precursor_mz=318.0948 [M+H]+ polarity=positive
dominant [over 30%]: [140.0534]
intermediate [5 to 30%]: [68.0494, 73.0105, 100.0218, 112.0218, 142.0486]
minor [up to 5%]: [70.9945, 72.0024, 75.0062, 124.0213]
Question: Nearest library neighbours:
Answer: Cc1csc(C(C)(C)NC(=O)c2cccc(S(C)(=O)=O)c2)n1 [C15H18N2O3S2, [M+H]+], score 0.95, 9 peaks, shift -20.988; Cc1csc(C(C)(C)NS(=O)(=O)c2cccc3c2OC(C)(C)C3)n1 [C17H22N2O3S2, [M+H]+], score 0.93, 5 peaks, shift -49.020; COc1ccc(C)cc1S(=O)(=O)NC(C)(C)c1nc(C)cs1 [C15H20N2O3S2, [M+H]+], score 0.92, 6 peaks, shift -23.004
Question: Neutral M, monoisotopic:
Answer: 317.0868
Question: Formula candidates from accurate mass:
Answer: C12H17ClFN5S (-0.6 ppm), C12H19N3O3S2 (+2.3 ppm), C8H15F3N5O3P (+3.4 ppm), C7H20ClN7OS2 (+5.0 ppm), C10H10F3N7O2 (+8.6 ppm); 56 CHNOPSFCl formulas within 10 ppm
Question: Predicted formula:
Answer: C12H19N3O3S2
Question: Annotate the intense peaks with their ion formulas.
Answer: 140.0534 C7H10NS+, 100.0218 C4H6NS+, 73.0105 C3H5S+, 68.0494 C4H6N+
Question: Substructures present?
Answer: sulfone; urea; thiazole
Question: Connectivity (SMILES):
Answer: C(C)(C)(NC(=O)N1CCS(=O)(=O)CC1)c1nc(C)cs1
Question: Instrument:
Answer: Bruker timsTOF Pro 2
Question: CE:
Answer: 60 eV
Question: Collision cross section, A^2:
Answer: 166.1
